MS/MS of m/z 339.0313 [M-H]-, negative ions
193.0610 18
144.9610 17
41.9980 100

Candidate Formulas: C9H11F2N4O6P (+0.4 ppm), C15H14Cl2N2O3 (+1.3 ppm), C14H13F5S2 (+2.0 ppm); 67 CHNOPSFCl formulas within 5 ppm
Formula: C15H14Cl2N2O3
Fragments: 193.0610 C9H9N2O3-, 144.9610 C6H3Cl2-, 41.9980 CNO-
Smiles: O=C(NCCCNC(=O)c1cc(Cl)ccc1Cl)c1ccco1
Name: N-{3-[(2,5-dichlorobenzoyl)amino]propyl}-2-furamide
Instrument: Orbitrap ID-X
Collision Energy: NCE 30%
